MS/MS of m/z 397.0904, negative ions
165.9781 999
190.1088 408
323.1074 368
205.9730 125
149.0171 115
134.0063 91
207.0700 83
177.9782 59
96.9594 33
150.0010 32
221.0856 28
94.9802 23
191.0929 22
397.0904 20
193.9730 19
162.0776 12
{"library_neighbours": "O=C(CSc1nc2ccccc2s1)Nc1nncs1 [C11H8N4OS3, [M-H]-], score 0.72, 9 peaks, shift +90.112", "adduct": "[M-H]-", "candidate_formulas": "C12H25F2O8PS (+0.2 ppm), C18H18N6OS2 (-1.7 ppm), C20H13F3N4O2 (-3.5 ppm); 102 CHNOPSFCl formulas within 5 ppm", "formula": "C18H18N6OS2", "smiles": "CCN(CC)c1ncc(C#N)c(NC(=O)CSc2nc3ccccc3s2)n1", "instrument": "Orbitrap ID-X", "collision_energy": "NCE 30"}
